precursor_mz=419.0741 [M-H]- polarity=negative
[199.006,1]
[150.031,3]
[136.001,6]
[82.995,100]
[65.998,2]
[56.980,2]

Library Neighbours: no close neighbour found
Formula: C19H20N2O5S2
Fragments: 82.995 C4H3S-
Rdbe: 11
Smiles: O=C(NC1CC2CC1CN2S(=O)(=O)c1ccc2c(c1)OCCO2)c1cccs1
Instrument: Orbitrap ID-X
Collision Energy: 60% (normalized)
